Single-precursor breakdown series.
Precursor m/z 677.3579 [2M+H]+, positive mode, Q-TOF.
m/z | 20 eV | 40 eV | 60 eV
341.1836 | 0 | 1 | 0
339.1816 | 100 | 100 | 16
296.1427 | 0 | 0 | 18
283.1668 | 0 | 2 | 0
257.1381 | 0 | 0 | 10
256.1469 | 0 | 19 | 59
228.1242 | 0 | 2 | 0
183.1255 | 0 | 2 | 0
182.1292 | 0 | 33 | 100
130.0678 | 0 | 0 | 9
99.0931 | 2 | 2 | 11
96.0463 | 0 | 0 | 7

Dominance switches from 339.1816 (C19H23N4O2+) to 182.1292 (C9H16N3O+) across the collision energy range.
fragments	339.1816 C19H23N4O2+, 256.1469 C15H18N3O+, 182.1292 C9H16N3O+, 99.0931 C5H11N2+
formula	C19H22N4O2
smiles	Cc1cc(CN2CCN(C(=O)CCc3ccc(C#N)cc3)CC2)on1
name	4-(3-{4-[(3-methyl-1,2-oxazol-5-yl)methyl]piperazin-1-yl}-3-oxopropyl)benzonitrile
